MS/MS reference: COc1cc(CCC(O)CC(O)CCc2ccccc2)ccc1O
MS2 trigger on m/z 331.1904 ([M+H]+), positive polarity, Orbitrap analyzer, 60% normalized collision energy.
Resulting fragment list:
137.0595 999
131.0490 233
122.0359 223
117.0696 274
103.0539 247
91.0540 397
